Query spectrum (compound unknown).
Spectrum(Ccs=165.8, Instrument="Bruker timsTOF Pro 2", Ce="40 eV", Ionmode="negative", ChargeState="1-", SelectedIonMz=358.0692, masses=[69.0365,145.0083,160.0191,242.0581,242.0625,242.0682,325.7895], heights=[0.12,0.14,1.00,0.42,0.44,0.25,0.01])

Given [M+HCOO]-, one obtains M = 358.0692 - 44.9982 = 313.0710 Da.
Accurate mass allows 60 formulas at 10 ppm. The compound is C10H14F3N3O3S (+0.6 ppm, 4 rings plus double bonds).
Assigned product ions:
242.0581 C7H11F3N3OS-, loss of C4H4O4
160.0191 C4H6N3O2S-, loss of C7H9F3O3
145.0083 C4H5N2O2S-, loss of C7H10F3NO3
69.0365 C4H5O-, loss of C7H10F3N3O4S
Bond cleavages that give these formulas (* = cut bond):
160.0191 *N(*)S(=O)(=O)c1ccnn1C
145.0083 *S(=O)(=O)c1ccnn1C
Our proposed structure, Cn1nccc1S(=O)(=O)N1CCC(O)(C(F)(F)F)CC1, matches the formula C10H14F3N3O3S.
